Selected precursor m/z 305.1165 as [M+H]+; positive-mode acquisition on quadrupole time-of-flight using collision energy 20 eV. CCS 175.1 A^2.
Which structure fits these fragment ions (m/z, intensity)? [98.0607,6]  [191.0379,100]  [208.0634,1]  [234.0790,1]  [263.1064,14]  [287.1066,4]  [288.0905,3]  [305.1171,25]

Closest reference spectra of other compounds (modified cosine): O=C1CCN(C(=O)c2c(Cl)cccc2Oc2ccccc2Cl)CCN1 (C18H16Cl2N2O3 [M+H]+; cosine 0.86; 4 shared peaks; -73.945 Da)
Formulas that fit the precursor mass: C15H17ClN4O (+0.4 ppm), C7H19Cl2FN8 (-0.5 ppm), C16H12N6O (+6.5 ppm), C8H19F2N4O4P (-6.5 ppm); 53 CHNOPSFCl formulas within 10 ppm
Proposed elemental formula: C15H17ClN4O
Which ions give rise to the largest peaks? 263.1064 C13H16ClN4+; 191.0379 C10H8ClN2+; 98.0607 C5H8NO+
What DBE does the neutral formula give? 9
In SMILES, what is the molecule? O=C1CCN(Cc2ccn(-c3ccc(Cl)cc3)n2)CCN1
Exam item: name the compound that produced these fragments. 1-{[1-(4-chlorophenyl)-1H-pyrazol-3-yl]methyl}-1,4-diazepan-5-one
